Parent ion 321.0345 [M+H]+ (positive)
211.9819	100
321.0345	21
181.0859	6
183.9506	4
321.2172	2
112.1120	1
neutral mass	320.0273
formula	C13H13BrN4O
fragments	211.9819 C7H7BrN3+; 183.9506 C5H3BrN3+
rdbe	9
smiles	Cc1cc(OC2CN(c3ncc(Br)cn3)C2)ccn1
instrument	Orbitrap ID-X
collision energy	20% (normalized)
